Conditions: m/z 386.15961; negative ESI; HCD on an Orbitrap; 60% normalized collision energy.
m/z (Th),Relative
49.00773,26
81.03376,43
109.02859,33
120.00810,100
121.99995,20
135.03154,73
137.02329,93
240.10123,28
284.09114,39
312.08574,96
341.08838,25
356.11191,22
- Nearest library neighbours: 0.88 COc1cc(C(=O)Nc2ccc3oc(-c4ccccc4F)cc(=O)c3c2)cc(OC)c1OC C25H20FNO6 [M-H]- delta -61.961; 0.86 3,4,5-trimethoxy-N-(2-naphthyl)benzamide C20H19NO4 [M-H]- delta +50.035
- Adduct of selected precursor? [M-H]-
- How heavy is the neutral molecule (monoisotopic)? 387.1682
- Neutral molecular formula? C21H25NO6
- Give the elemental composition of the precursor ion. C21H24NO6-
- Fragment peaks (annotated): 312.08574 C17H14NO5-, 135.03154 C7H5NO2-, 81.03376 C5H5O-
- Functional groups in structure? ester, amide, methoxy, benzene ring
- Elucidated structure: c1cc(C(=O)OCC(C)C)ccc1NC(=O)c1cc(OC)c(OC)c(OC)c1
